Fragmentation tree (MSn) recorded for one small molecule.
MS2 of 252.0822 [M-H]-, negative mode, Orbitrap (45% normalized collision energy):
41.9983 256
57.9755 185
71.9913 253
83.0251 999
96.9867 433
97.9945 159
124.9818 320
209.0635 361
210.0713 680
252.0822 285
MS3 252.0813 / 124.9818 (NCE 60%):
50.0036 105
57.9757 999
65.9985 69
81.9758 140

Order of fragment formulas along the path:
C11H14N3O2S-, minus C7H13NO gives C4HN2OS-
FORMULA	C11H15N3O2S
SMILES	CC(=O)Nc1nc(C(=O)N2CCCCC2)cs1
